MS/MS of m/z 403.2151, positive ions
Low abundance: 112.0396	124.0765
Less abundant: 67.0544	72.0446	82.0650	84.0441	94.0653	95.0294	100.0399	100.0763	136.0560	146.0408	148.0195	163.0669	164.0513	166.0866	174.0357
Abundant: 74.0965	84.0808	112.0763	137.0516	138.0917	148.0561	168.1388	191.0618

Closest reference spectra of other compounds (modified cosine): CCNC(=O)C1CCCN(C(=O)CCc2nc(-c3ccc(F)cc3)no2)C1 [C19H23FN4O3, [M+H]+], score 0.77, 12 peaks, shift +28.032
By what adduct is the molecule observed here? [M+H]+
Formula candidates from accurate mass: C21H27FN4O3 (+2.7 ppm), C29H26N2 (-4.4 ppm), C17H31F4N2O2P (+4.7 ppm); 93 CHNOPSFCl formulas within 10 ppm
Write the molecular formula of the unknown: C21H27FN4O3
Peaks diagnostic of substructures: 84.0808 = tetrahydropyridinium (piperidine type)
SMILES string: CCN(CC)C(=O)C1CCN(C(=O)CCc2nc(-c3ccc(F)cc3)no2)CC1
Which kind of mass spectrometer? Bruker timsTOF Pro 2
CE: 60 eV
Collision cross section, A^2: 196.5
